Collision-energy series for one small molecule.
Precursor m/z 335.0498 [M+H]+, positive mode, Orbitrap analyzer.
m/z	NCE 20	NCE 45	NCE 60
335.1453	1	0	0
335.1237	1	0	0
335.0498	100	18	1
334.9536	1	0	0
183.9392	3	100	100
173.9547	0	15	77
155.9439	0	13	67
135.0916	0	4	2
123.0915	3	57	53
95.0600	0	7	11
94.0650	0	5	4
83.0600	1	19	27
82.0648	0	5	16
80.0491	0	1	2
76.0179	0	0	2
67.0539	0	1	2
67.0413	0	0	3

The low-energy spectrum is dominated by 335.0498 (C14H16BrN4O+), the high-energy spectrum by 183.9392 (C6H3BrNO+).
Assigned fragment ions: 183.9392 C6H3BrNO+, 155.9439 C5H3BrN+, 123.0915 C7H11N2+, 95.0600 C5H7N2+, 83.0600 C4H7N2+, 82.0648 C5H8N+
Q: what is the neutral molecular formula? C14H15BrN4O
What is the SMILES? Cc1nccn1CC1CN(C(=O)c2cncc(Br)c2)C1
